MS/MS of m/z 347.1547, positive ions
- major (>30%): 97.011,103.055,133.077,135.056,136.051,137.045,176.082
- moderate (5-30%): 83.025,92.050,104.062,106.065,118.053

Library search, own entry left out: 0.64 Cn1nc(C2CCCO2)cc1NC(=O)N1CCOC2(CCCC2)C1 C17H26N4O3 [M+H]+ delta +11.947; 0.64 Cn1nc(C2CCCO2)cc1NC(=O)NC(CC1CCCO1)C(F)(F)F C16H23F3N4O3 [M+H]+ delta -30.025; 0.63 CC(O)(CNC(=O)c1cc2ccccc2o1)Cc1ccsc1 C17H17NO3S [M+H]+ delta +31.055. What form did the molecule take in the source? [M+H]+. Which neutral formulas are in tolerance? C14H29ClFO4P (-0.5 ppm), C9H24ClFN8OS (+2.3 ppm), C17H22N4O2S (+3.1 ppm), C22H22N2S (-8.5 ppm); 67 CHNOPSFCl formulas within 10 ppm. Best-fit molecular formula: C17H22N4O2S. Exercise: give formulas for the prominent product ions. 176.082 C9H10N3O+; 137.045 C5H5N4O+; 136.051 C6H6N3O+; 135.056 C7H7N2O+; 133.077 C8H9N2+; 118.053 C7H6N2+; 97.011 C5H5S+; 83.025 C3H3N2O+. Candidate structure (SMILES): Cn1nc(C2CCCO2)cc1NC(=O)N1CCCC1c1cccs1. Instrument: Bruker timsTOF Pro 2. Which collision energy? 60 eV. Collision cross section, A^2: 184.3.
